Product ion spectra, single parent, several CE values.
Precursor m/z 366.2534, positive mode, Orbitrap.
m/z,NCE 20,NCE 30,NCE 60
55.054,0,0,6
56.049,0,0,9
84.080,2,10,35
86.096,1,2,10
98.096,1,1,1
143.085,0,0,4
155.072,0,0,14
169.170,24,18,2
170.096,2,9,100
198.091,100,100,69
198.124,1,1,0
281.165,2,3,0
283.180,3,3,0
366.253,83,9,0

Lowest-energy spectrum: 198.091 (C13H12NO+) on top. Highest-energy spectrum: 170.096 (C12H12N+) on top.
Question: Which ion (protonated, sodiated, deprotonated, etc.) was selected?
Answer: [M+H]+
Question: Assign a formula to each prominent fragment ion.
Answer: 198.091 C13H12NO+; 170.096 C12H12N+; 169.170 C10H21N2+; 155.072 C11H9N+; 84.080 C5H10N+
Question: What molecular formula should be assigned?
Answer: C23H31N3O
Question: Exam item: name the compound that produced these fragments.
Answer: 1-{[1,4'-BIPIPERIDIN]-1'-YL}-2-[1-(4-METHYLPHENYL)-1H-PYRROL-2-YL]ETHAN-1-ONE
Question: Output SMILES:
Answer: Cc1ccc(-n2cccc2CC(=O)N2CCC(N3CCCCC3)CC2)cc1
